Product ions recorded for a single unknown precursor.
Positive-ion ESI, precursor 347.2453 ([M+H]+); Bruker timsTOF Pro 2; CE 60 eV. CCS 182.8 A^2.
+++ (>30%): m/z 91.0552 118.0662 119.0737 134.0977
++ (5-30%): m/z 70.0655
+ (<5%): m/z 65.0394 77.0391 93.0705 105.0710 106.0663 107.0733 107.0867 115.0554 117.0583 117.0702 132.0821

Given [M+H]+, one obtains M = 347.2453 - 1.0073 = 346.2380 Da.
Formula: C19H30N4O2, +3.3 ppm, RDBE 7 (one of 15 candidates at 10 ppm).
Formulas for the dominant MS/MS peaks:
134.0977 C9H12N+, loss of C10H19N3O2
119.0737 C8H9N+, loss of C11H22N3O2
118.0662 C8H8N+, loss of C11H23N3O2
105.0710 C8H9+, loss of C11H22N4O2
93.0705 C7H9+, loss of C12H22N4O2
91.0552 C7H7+, loss of C12H24N4O2; benzyl/tropylium
70.0655 C4H8N+, loss of C15H23N3O2; pyrrolinium (proline/pyrrolidine immonium)
Formula C19H30N4O2 - structure CC(C)NC(=O)N1CCCC1C(=O)N(C)Cc1ccccc1N(C)C.
Stereochemistry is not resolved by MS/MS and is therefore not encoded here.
